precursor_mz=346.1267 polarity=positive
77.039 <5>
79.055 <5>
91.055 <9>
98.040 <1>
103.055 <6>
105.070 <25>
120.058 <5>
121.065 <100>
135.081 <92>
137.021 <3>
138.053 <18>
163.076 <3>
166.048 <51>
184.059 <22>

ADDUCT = [M+H]+
FORMULA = C16H18F3NO4
FRAGMENTS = 184.059 C6H9F3NO2+; 166.048 C6H7F3NO+; 138.053 C5H7F3N+; 121.065 C8H9O+; 91.055 C7H7+
RDBE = 7
SMILES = COc1cccc(CCC(=O)N2CC(C(=O)O)C(C(F)(F)F)C2)c1
INSTRUMENT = Bruker timsTOF Pro 2
COLLISION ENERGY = 40 eV
CCS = 174.4
